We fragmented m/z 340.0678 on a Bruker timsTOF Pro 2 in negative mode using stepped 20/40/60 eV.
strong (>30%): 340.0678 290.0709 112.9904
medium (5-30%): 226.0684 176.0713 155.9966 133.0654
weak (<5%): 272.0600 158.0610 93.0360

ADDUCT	[M-H]-
FORMULA	C15H14ClF2N3O2
SMILES	CCC(NC(=O)c1ncncc1Cl)c1ccccc1OC(F)F
